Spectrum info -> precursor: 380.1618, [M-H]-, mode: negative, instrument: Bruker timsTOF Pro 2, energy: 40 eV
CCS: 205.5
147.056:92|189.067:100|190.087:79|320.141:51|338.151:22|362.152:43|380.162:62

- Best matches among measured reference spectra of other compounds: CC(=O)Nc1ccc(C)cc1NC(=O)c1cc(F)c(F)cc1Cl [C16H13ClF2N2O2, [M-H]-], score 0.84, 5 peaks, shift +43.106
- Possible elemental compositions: C21H23N3O4 (+0.6 ppm), C16H23F4N3O3 (+4.0 ppm), C10H25F2N5O8 (+5.1 ppm), C17H33ClNO2PS (+8.6 ppm), C17H27N5OS2 (+8.9 ppm); 79 CHNOPSFCl formulas within 10 ppm
- From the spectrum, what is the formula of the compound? C21H23N3O4
- Precursor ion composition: C21H22N3O4-
- Determine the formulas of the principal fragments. 362.152 C21H20N3O3-; 320.141 C19H18N3O2-; 190.087 C11H12NO2-; 189.067 C10H9N2O2-; 147.056 C8H7N2O-
- Can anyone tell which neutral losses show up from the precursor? H2O (water) to 362.152
- Proposed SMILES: CC(=O)Nc1cccc(NC(=O)c2ccc(C(=O)N3CCOCC3)cc2)c1C
